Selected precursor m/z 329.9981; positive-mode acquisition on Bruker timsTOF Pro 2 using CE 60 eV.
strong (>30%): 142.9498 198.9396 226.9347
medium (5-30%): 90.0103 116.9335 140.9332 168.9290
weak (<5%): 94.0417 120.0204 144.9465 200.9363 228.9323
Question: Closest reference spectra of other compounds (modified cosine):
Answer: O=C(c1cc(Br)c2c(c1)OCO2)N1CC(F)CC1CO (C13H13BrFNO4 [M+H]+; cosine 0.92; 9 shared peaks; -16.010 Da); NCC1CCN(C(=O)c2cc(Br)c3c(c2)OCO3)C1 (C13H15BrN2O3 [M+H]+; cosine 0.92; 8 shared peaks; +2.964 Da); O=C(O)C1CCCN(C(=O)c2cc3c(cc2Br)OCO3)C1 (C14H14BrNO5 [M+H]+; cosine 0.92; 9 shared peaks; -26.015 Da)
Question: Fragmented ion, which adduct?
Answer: [M+H]+
Question: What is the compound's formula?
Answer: C12H12BrNO5
Question: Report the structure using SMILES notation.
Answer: CN(CCC(=O)O)C(=O)c1cc2c(cc1Br)OCO2
Question: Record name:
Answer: 3-[1-(6-bromo-1,3-dioxaindan-5-yl)-N-methylformamido]propanoic acid
